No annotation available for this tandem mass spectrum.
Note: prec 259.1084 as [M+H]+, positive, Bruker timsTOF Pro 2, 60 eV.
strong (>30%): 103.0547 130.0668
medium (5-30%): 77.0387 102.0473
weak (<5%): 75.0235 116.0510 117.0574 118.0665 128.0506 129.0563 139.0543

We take [M+H]+, so the intact neutral weighs 259.1084 - 1.0073 = 258.1011 Da.
Of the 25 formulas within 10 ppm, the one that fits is C14H14N2O3 (+2.6 ppm, RDBE 9).
Interpretation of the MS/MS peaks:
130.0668 C9H8N+, loss of C5H7NO3; indolylmethyl (quinolinium)
118.0665 C8H8N+, loss of C6H7NO3
77.0387 C6H5+, loss of C8H10N2O3; phenyl
Substructure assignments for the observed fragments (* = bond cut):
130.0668 *Cc1c[nH]c2ccccc12
118.0665 *c1c[nH]c2ccccc12
These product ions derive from O=C(O)C1CN(C(=O)Cc2c[nH]c3ccccc23)C1, molecular formula C14H14N2O3.
